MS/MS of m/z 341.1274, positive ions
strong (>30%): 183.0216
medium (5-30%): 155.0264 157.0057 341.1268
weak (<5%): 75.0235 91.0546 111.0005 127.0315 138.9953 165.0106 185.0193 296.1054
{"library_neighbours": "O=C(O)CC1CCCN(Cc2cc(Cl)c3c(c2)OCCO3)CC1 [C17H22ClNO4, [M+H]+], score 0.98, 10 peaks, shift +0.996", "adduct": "[M+H]+", "formula": "C16H21ClN2O4", "fragments": "183.0216 C9H8ClO2+; 165.0106 C9H6ClO+; 157.0057 C7H6ClO2+; 155.0264 C8H8ClO+; 111.0005 C6H4Cl+; 91.0546 C7H7+", "smiles": "COCC1(C(N)=O)CCCN1Cc1cc(Cl)c2c(c1)OCCO2", "name": "1-[(8-chloro-2,3-dihydro-1,4-benzodioxin-6-yl)methyl]-2-(methoxymethyl)pyrrolidine-2-carboxamide", "instrument": "Bruker timsTOF Pro 2", "collision_energy": "stepped 20/40/60 eV", "ccs": "180.8"}
